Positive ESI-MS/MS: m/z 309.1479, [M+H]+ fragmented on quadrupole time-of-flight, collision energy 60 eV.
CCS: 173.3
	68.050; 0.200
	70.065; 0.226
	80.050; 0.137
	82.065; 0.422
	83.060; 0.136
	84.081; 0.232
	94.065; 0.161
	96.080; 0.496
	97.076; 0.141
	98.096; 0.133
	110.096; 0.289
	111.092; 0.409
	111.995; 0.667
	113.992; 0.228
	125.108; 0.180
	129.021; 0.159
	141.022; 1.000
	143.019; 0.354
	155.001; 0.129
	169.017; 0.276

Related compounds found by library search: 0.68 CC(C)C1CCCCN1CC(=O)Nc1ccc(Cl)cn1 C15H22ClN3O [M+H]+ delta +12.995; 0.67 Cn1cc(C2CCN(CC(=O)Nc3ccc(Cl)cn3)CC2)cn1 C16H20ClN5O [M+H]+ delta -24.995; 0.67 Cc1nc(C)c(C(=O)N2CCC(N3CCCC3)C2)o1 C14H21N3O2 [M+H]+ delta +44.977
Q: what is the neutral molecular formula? C15H21ClN4O
What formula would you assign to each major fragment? 169.017 C7H6ClN2O+; 141.022 C6H6ClN2+; 111.995 C5H3ClN+; 111.092 C6H11N2+; 110.096 C7H12N+; 96.080 C6H10N+; 84.081 C5H10N+; 82.065 C5H8N+
Structural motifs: amide, tertiary amine, pyridine, aryl chloride
Deduced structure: C(=O)(CN1CCCN(C2CC2)CC1)Nc1ccc(Cl)cn1
